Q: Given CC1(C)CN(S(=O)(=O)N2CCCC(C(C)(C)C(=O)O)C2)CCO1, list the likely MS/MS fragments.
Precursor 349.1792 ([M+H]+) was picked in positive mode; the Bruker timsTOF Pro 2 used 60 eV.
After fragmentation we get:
82.0658; 53 | 83.0738; 100 | 84.0820; 1000 | 94.0665; 74 | 96.0816; 72 | 98.0974; 52 | 114.0927; 89 | 116.1071; 59 | 124.1132; 167 | 126.1289; 104 | 154.1235; 141 | 164.0390; 65
Collision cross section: 176.4
